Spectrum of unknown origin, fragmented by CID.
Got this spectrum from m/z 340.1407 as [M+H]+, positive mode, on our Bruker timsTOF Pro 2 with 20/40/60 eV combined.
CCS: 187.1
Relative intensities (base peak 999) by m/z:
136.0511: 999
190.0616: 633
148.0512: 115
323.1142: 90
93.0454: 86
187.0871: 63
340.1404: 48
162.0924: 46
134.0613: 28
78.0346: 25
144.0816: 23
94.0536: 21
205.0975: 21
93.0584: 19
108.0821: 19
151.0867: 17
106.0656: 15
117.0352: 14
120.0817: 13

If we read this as [M+H]+, the neutral should be 340.1407 - 1.0073 = 339.1334 Da.
49 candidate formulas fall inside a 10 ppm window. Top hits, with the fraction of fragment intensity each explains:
C17H17N5O3 +0.8 ppm, 100%
C14H18FN5O4 -2.5 ppm, 100%
C12H18ClN9O +3.4 ppm, 100%
C11H18N9O2P +3.9 ppm, 100%
C15H22N3O4P -4.0 ppm, 100%
Fragment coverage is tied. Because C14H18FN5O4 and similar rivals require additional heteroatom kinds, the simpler C17H17N5O3 is chosen (+0.8 ppm; RDBE 12).
Working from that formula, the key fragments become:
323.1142 C17H15N4O3+, loss of ammonia (H3N)
190.0616 C9H8N3O2+, loss of C8H10N2O
187.0871 C11H11N2O+, loss of C6H7N3O2
162.0924 C10H12NO+, loss of C7H6N4O2
148.0512 C7H6N3O+, loss of C10H12N2O2
136.0511 C6H6N3O+, loss of C11H12N2O2
Structural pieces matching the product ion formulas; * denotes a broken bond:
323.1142 *C(=O)c1ccc(NC(=O)CCn2nc3ccccn3c2=O)c(C)c1
190.0616 *C(=O)CCn1nc2ccccn2c1=O
162.0924 *CCC(=O)Nc1ccc(*)cc1C
148.0512 *Cn1nc2ccccn2c1=O
We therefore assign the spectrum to Cc1cc(C(N)=O)ccc1NC(=O)CCn1nc2ccccn2c1=O, a compound of formula C17H17N5O3.
Isomers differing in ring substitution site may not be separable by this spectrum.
